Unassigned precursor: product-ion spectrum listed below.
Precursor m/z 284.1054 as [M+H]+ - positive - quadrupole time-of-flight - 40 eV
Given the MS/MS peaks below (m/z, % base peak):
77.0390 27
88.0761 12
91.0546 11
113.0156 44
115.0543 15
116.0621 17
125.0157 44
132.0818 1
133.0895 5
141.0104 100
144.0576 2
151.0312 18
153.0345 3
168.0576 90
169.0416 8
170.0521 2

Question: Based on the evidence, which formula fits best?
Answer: C14H18ClNO3
Question: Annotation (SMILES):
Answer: CCC(NC(=O)C(C)C)(C(=O)O)c1ccc(Cl)cc1
